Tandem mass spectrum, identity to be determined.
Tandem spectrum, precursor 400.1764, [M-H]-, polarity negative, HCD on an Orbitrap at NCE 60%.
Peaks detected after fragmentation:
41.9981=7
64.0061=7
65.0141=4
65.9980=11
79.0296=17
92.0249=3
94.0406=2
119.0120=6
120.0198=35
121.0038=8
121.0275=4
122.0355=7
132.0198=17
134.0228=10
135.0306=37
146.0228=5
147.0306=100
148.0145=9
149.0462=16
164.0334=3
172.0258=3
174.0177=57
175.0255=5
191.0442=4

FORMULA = C23H23N5O2
SMILES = O=C(Cn1ncc2c(=O)[nH]cnc21)NC(CCCc1ccccc1)c1ccccc1
